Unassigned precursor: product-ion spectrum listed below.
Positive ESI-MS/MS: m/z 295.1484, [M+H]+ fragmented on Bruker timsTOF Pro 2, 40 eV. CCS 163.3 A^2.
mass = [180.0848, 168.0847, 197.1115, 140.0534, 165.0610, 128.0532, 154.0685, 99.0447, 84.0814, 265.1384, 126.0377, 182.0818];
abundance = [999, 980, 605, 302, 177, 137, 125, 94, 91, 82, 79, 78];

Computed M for [M+H]+: 295.1484 - 1.0073 = 294.1411
Taking C15H22N2O2S from the 25 candidates at 10 ppm (+3.1 ppm error, RDBE 6).
Key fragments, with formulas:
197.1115 C10H17N2S+, loss of C5H6O2
180.0848 C10H14NS+, loss of C5H9NO2
168.0847 C9H14NS+, loss of C6H9NO2
165.0610 C9H11NS+, loss of C6H12NO2
154.0685 C8H12NS+, loss of C7H11NO2
140.0534 C7H10NS+, loss of C8H13NO2
128.0532 C6H10NS+, loss of C9H13NO2
Candidate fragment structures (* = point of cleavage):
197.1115 *N1CCCC(c2nc(CC)cs2)C1
180.0848 *CCCC(C*)c1nc(CC)cs1
128.0532 *C(*)c1nc(CC)cs1
Conclusion: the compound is CCc1csc(C2CCCN(C(=O)C3CCOC3)C2)n1, formula C15H22N2O2S.
